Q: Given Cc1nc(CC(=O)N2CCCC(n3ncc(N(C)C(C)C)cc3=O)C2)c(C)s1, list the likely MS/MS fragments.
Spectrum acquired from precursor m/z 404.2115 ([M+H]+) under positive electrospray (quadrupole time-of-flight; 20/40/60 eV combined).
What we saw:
[84.0817,44.3]
[85.0115,8.6]
[126.0379,21.2]
[126.0669,7.7]
[154.0327,19.7]
[168.1138,48.8]
[251.1873,46.8]
[404.2131,100.0]
CCS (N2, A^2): 199.4
